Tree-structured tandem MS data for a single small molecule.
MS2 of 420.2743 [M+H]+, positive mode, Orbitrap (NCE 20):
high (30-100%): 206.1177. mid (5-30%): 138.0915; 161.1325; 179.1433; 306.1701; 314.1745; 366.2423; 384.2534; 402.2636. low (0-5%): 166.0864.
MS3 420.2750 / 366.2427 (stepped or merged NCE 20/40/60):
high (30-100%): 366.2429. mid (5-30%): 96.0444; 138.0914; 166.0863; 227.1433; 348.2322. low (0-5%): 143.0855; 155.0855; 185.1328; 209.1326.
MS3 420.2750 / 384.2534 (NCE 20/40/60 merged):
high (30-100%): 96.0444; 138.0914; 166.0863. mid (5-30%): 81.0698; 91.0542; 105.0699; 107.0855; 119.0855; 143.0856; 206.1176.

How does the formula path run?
C24H38NO5+, minus H6O3 gives C24H32NO2+
C24H38NO5+, minus H4O2 gives C24H34NO3+
1. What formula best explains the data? C24H37NO5
2. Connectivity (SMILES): CC1=CC2C=C(C)C(C)C3C(CC(C)C)NC(=O)C23C(=O)CC(O)C(O)C(O)CC1
3. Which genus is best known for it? Aspergillus
